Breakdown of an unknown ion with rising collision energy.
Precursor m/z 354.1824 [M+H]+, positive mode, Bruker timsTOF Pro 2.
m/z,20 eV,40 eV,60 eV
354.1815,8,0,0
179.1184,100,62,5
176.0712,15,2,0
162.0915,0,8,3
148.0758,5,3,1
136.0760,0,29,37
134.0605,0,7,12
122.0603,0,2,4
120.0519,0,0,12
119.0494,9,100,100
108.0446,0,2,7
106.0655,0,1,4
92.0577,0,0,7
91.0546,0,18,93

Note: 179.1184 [C10H15N2O+] is the top peak at low CE, replaced by 119.0494 [C8H7O+] once the energy is high.
Question: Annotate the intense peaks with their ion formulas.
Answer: 179.1184 C10H15N2O+, 176.0712 C10H10NO2+, 136.0760 C8H10NO+, 134.0605 C8H8NO+, 119.0494 C8H7O+, 91.0546 C7H7+
Question: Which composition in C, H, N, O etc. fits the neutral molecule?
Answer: C20H23N3O3
Question: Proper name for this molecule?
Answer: N-{2-[4-(4-hydroxyphenyl)piperazin-1-yl]-2-oxoethyl}-4-methylbenzamide
Question: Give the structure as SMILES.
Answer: Cc1ccc(C(=O)NCC(=O)N2CCN(c3ccc(O)cc3)CC2)cc1
